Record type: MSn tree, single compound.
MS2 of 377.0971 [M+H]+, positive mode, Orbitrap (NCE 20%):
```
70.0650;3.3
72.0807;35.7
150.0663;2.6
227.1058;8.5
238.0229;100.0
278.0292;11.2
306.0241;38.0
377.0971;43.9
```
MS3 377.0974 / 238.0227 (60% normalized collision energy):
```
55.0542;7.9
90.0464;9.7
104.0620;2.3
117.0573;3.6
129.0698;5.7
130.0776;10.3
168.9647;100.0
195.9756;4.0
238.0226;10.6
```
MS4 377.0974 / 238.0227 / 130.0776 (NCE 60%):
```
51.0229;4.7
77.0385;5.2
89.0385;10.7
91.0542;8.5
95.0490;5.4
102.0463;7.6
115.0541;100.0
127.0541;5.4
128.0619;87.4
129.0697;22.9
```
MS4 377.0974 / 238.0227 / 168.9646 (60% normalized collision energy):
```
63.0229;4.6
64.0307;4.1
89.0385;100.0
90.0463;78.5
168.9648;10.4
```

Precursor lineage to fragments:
C17H22BrN4O+, minus C6H9N3O gives C11H13BrN+, minus C4H7N gives C7H6Br+
Q: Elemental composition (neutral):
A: C17H21BrN4O
Q: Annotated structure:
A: CCn1cc(NC(=O)C(c2ccc(Br)cc2)N2CCCC2)cn1
